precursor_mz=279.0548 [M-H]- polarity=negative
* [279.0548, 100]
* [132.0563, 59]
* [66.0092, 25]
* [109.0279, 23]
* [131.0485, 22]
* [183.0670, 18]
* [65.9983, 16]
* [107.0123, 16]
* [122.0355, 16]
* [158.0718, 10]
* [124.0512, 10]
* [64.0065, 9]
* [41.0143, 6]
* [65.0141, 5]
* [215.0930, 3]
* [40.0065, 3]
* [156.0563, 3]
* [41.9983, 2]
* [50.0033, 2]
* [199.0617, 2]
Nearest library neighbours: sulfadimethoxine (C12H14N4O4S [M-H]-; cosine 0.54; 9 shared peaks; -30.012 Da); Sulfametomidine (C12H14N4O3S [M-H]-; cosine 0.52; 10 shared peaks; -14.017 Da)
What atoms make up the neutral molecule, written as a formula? C11H12N4O3S
Q: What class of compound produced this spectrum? Benzene and substituted derivatives / Benzenesulfonamides
Write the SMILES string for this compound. c1c(NS(=O)(=O)c2ccc(N)cc2)ncnc1OC
State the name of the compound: sulfamonomethoxine
Instrument: Orbitrap ID-X, MSn scans merged into one pseudo-MS2
Collision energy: stepped or merged NCE 20/40/45/60
